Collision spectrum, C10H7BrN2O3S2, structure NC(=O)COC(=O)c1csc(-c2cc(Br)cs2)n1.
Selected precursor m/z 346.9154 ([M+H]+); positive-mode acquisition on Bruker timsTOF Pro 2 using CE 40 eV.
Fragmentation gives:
(164.967;0.03)
(164.973;0.03)
(199.916;0.76)
(218.876;0.03)
(243.887;0.20)
(243.894;0.05)
(271.883;0.56)
(272.880;0.06)
(273.881;1.00)
CCS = 163.0
